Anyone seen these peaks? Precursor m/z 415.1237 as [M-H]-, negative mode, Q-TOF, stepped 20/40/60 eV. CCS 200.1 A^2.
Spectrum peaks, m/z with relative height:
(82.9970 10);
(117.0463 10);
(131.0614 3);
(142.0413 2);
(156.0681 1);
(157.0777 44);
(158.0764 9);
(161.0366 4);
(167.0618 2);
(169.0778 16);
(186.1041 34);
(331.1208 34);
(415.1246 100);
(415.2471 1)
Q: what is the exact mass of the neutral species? 416.1307. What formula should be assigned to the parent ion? C23H19N4O2S-. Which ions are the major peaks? 331.1208 C19H15N4O2-, 186.1041 C11H12N3-, 169.0778 C11H9N2-, 157.0777 C10H9N2-, 117.0463 C7H5N2-. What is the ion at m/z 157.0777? C10H9N2-. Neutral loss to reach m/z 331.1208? C4H4S. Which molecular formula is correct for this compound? C23H20N4O2S. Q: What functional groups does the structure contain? amide; benzene ring; pyrrolidine; thiophene; imidazole. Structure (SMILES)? O=C(Nc1ccc(C(=O)N2CCCC2c2nc3ccccc3[nH]2)cc1)c1cccs1.
